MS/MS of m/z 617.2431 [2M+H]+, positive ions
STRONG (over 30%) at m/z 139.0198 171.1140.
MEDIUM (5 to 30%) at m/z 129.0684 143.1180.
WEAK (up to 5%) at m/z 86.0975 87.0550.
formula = C15H17FN2O4
fragments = 171.1140 C8H15N2O2+; 143.1180 C7H15N2O+
groups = amide, imide, phenol, benzene ring, aryl fluoride
smiles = CCCN(C(=O)c1c(O)cccc1F)C1CC(=O)N(C)C1=O
name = 2-fluoro-6-hydroxy-N-(1-methyl-2,5-dioxopyrrolidin-3-yl)-N-propylbenzamide
instrument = Bruker timsTOF Pro 2
collision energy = 60 eV
ccs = 220.8
